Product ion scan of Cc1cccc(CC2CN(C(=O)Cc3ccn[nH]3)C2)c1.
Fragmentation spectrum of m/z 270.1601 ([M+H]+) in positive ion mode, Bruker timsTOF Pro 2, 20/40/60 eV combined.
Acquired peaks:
77.040 = 26
79.056 = 21
81.046 = 445
91.055 = 42
103.055 = 28
105.071 = 273
109.041 = 95
115.055 = 96
117.071 = 73
127.055 = 21
128.063 = 73
129.071 = 113
130.079 = 206
143.086 = 43
145.102 = 1000
162.129 = 282
270.161 = 546
